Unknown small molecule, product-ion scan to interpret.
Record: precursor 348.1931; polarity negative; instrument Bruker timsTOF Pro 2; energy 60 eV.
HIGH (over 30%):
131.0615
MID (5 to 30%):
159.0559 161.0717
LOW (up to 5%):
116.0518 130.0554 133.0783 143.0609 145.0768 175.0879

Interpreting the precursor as [M+HCOO]- gives M = 348.1931 - 44.9982, i.e. 303.1949 Da.
Mass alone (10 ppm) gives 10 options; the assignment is C17H25N3O2, error +0.7 ppm, RDBE 7.
Fragments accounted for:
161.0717 C9H9N2O-, loss of C9H17NO3
159.0559 C9H7N2O-, loss of C9H19NO3
131.0615 C8H7N2-, loss of C10H19NO4
The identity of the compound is c1(C)ccc(NC(C)=O)c(NCC(=O)N2CCC(C)CC2)c1, formula C17H25N3O2.
